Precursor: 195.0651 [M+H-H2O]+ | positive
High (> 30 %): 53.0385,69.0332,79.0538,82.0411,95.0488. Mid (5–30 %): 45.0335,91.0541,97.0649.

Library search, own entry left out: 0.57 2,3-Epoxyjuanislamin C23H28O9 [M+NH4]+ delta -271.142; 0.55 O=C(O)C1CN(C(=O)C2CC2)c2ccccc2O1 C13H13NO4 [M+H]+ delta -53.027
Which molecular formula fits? C10H12O5
Interpreted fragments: 95.0488 C6H7O+, 82.0411 C5H6O+, 79.0538 C6H7+, 69.0332 C4H5O+, 53.0385 C4H5+
Translate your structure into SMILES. COc1cc(C(C)CC(=O)O)oc(=O)c1
Instrument: Orbitrap ID-X
Which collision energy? NCE 60
